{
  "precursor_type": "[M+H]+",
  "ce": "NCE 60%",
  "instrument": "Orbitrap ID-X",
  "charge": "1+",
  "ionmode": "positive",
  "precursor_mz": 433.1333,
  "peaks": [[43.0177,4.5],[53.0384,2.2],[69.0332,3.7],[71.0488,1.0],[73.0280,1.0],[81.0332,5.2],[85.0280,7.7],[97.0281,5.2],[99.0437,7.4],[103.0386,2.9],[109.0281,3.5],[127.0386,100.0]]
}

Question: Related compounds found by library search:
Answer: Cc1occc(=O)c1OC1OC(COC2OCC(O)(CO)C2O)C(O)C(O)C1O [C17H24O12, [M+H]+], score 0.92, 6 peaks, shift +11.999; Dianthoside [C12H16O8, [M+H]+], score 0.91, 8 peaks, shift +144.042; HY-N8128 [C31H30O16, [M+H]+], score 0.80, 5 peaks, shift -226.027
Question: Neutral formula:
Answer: C18H24O12
Question: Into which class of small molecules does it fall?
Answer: Lipids and lipid-like molecules > Saccharolipids
Question: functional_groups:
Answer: carboxylic acid, ester, alcohol, glycoside
Question: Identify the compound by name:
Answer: Licoagroside B
Question: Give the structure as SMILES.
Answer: C(=O)(O)CC(C)(O)CC(=O)OCC1OC(Oc2c(C)occc2=O)C(O)C(O)C1O
Question: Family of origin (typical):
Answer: Fabaceae
